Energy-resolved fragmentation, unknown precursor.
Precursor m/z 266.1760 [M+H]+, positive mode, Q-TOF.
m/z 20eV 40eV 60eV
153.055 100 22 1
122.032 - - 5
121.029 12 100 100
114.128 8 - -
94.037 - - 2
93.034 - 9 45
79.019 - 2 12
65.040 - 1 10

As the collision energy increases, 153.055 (C8H9O3+) gives way to 121.029 (C7H5O2+) as the dominant ion.
fragments	153.055 C8H9O3+; 121.029 C7H5O2+; 93.034 C6H5O+; 79.019 C5H3O+
formula	C15H23NO3
smiles	COC(=O)c1cc(CN(C)C2CCCCC2)oc1C
